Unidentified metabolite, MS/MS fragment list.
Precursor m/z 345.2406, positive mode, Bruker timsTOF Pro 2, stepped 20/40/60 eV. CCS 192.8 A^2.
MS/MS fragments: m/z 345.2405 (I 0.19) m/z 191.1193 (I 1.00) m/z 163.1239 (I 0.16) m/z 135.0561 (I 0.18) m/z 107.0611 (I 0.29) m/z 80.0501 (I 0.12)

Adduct [M+H]+ -> M = 345.2406 - 1.0073 = 344.2333 Da
Only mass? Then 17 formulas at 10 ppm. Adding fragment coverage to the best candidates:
C15H29FN6O2 -0.8 ppm, 33%
C10H30ClFN10 +1.7 ppm, 57%
C16H33N4O2P -2.3 ppm, 33%
C18H28N6O +2.5 ppm, 100%
C15H32N6OS -7.3 ppm, 33%
Top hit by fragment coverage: C18H28N6O [+2.5 ppm, RDBE 8]
Interpretation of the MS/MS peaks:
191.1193 C11H15N2O+, loss of C7H14N4
163.1239 C10H15N2+, loss of C8H14N4O
135.0561 C7H7N2O+, loss of C11H22N4
107.0611 C6H7N2+, loss of C12H22N4O
Cleavage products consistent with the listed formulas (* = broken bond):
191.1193 *C(=O)c1cnn(CC(C)C)c1C1CC1
163.1239 *c1cnn(CC(C)C)c1C1CC1
135.0561 *C(=O)c1cnn(*)c1C1CC1
107.0611 *c1cnn(*)c1C1CC1
Assigned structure CC(C)Cn1ncc(C(=O)NCc2n[nH]c(C(C)(C)C)n2)c1C1CC1; molecular formula C18H28N6O.
Be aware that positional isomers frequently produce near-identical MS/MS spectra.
